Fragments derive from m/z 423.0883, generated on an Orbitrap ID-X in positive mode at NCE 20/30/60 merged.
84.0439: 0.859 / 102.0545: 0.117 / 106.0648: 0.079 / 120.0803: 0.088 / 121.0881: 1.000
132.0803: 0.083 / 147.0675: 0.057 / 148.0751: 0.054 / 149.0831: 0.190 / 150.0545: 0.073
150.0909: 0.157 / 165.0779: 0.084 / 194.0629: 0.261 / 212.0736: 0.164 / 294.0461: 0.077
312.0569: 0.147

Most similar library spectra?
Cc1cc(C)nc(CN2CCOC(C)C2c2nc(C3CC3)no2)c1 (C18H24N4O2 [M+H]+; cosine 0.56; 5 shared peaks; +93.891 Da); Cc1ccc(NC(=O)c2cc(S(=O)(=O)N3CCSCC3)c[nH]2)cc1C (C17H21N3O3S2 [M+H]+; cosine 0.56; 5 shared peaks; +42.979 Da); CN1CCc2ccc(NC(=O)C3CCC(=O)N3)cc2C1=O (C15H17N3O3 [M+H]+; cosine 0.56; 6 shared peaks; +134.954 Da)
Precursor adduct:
[M+H]+
Possible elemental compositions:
C18H18F4O5S (-0.2 ppm), C15H22N2O8S2 (-1.7 ppm), C20H20Cl2N2O4 (+2.4 ppm), C21H20F2O3S2 (-2.8 ppm); 140 CHNOPSFCl formulas within 5 ppm
Predicted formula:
C15H22N2O8S2
Anyone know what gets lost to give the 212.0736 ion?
C5H9NO6S
Proposed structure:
Cc1ccc(S(=O)(=O)NC(CCC(=O)O)C(=O)O)c(C)c1N(C)S(C)(=O)=O
